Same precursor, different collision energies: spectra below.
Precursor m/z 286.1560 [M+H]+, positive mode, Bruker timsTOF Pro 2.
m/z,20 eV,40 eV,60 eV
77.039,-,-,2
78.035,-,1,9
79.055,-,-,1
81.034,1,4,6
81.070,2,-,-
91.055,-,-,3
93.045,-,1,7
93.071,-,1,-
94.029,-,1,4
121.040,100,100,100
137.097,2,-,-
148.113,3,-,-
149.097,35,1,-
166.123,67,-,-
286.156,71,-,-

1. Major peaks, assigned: 166.123 C10H16NO+; 149.097 C10H13O+; 121.040 C6H5N2O+
2. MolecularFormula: C16H19N3O2
3. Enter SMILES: o1cccc1C1CC(C)CCN1C(=O)Nc1cccnc1
